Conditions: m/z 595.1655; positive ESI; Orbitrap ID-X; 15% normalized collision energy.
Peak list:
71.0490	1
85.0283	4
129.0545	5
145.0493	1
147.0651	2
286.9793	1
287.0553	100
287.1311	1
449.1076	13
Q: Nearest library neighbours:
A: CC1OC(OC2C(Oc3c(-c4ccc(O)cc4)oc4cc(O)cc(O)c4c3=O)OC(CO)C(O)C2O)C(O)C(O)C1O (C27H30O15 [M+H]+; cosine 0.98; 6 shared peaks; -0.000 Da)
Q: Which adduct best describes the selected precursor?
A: [M+H]+
Q: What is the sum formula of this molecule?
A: C27H30O15
Q: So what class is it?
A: Flavonoid glycosides
Q: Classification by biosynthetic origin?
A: Shikimates and Phenylpropanoids / Flavonoids
Q: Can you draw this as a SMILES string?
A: CC1OC(OCC2OC(Oc3c(-c4ccc(O)cc4)oc4cc(O)cc(O)c4c3=O)C(O)C(O)C2O)C(O)C(O)C1O
Q: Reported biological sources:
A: Ginkgo biloba, Camellia sinensis and others
